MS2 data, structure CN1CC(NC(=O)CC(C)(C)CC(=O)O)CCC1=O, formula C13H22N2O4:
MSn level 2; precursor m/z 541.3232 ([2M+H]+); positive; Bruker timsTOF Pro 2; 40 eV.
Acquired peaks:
strong (>30%): 253.155 271.166
medium (5-30%): 112.076 129.102
weak (<5%): 143.071 222.112 130.087
Collision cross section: 226.2
